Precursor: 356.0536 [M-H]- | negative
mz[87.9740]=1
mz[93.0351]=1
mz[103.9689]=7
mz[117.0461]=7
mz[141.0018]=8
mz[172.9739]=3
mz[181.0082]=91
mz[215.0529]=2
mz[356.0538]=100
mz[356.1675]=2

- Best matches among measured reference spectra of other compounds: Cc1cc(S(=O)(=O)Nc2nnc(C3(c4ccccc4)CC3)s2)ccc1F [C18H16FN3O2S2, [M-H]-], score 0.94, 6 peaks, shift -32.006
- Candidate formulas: C12H18F2NO5PS (-0.7 ppm), C17H15N3O2S2 (+0.9 ppm), C22H9F2NO2 (+2.1 ppm), C9H17ClF4N3O3P (-6.6 ppm); 124 CHNOPSFCl formulas within 10 ppm
- What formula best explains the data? C17H15N3O2S2
- Proposed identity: N-[5-(1-phenylcyclopropyl)-1,3,4-thiadiazol-2-yl]benzenesulfonamide
- Give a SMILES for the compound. O=S(=O)(Nc1nnc(C2(c3ccccc3)CC2)s1)c1ccccc1
- Which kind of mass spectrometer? Bruker timsTOF Pro 2
- CE: stepped 20/40/60 eV
- Collision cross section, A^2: 185.2
